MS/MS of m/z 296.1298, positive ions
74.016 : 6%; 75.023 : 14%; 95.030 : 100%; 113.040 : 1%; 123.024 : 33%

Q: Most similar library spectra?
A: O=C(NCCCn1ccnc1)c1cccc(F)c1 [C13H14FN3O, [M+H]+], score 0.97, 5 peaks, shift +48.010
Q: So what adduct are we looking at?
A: [M+H]+
Q: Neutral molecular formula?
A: C15H18FNO4
Q: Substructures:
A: carboxylic acid; amide; benzene ring; aryl fluoride
Q: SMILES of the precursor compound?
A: O=C(O)CCN(CC1CCCO1)C(=O)c1cccc(F)c1
Q: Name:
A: 3-[1-(3-fluorophenyl)-N-[(oxolan-2-yl)methyl]formamido]propanoic acid
Q: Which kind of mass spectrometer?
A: Bruker timsTOF Pro 2
Q: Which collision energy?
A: 60 eV
Q: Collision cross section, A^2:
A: 163.0
